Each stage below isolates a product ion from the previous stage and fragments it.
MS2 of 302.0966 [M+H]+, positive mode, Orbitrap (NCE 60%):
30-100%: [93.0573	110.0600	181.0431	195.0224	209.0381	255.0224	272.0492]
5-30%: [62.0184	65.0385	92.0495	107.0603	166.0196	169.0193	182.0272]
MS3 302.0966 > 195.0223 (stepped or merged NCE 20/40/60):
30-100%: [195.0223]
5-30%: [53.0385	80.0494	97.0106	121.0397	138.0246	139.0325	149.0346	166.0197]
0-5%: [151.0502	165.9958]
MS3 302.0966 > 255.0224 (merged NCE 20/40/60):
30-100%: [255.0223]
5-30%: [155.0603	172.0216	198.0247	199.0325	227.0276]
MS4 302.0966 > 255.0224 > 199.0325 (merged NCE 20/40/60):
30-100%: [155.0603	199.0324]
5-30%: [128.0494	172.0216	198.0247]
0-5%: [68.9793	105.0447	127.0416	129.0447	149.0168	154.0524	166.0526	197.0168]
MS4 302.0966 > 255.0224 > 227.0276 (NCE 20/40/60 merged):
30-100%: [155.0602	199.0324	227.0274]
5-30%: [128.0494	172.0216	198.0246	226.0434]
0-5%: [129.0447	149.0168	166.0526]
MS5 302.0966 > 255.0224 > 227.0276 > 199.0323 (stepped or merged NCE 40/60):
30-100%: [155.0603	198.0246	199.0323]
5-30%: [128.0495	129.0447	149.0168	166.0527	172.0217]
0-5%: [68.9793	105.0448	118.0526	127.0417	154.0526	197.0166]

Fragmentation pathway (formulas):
C15H16N3O2S+ -(C7H9N)-> C8H7N2O2S+
C15H16N3O2S+ -(C2H9N)-> C13H7N2O2S+ -(C2O2)-> C11H7N2S+
C15H16N3O2S+ -(C2H9N)-> C13H7N2O2S+ -(CO)-> C12H7N2OS+ -(CO)-> C11H7N2S+
FORMULA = C15H15N3O2S
SMILES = COc1ccc(OC)c2sc(NCc3ccccn3)nc12
